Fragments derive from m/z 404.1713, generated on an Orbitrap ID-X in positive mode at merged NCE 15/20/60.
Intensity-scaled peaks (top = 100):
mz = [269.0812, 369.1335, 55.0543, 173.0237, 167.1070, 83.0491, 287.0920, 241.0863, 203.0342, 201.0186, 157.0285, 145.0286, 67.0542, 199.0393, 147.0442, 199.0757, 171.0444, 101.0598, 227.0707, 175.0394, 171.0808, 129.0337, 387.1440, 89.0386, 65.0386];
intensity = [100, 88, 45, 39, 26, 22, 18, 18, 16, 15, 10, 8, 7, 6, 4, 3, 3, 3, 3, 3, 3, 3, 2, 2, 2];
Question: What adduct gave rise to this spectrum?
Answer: [M+NH4]+
Question: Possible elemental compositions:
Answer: C14H22N6O5S (+0.6 ppm), C21H22O7 (+2.4 ppm), C13H23F5O7 (+2.8 ppm); 62 CHNOPSFCl formulas within 5 ppm
Question: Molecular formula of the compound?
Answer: C21H22O7
Question: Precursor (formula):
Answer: C21H26NO7+
Question: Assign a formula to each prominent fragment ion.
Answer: 369.1335 C21H21O6+, 287.0920 C16H15O5+, 269.0812 C16H13O4+, 241.0863 C15H13O3+, 173.0237 C10H5O3+, 167.1070 C10H15O2+, 83.0491 C5H7O+, 55.0543 C4H7+
Question: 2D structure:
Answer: CC=C(C)C(=O)OC(COc1c2occc2cc2ccc(=O)oc12)C(C)(C)O
Question: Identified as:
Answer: Tomasin
